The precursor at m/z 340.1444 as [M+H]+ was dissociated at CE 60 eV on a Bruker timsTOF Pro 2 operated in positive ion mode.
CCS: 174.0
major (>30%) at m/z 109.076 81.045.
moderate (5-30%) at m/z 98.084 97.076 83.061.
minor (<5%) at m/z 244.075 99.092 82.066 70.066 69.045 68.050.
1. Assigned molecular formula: C14H21N5O3S
2. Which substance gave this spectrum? 1-[(1-ethyl-1H-imidazol-2-yl)methyl]-4-[(1,2-oxazol-3-yl)methanesulfonyl]piperazine
3. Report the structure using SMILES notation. CCn1ccnc1CN1CCN(S(=O)(=O)Cc2ccon2)CC1
